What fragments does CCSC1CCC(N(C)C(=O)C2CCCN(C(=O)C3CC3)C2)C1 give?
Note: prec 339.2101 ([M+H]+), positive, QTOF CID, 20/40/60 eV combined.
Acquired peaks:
major, >30%: m/z 84.081 112.076 152.107 180.102 339.211
moderate, 5-30%: m/z 69.033 160.116 271.183 277.191
minor, <5%: m/z 67.054 98.097 110.060 129.073 143.118 211.145
CCS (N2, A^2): 186.7
